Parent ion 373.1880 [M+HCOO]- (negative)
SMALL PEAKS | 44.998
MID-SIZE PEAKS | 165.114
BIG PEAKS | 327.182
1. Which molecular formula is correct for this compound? C18H24N4O2
2. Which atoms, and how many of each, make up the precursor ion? C19H25N4O4-
3. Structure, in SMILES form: COc1cccc(CCC(=O)N2CCC(c3n[nH]c(C)n3)CC2)c1
4. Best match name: 3-(3-METHOXYPHENYL)-1-[4-(5-METHYL-4H-1,2,4-TRIAZOL-3-YL)PIPERIDIN-1-YL]PROPAN-1-ONE
5. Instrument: Orbitrap ID-X
6. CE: NCE 20
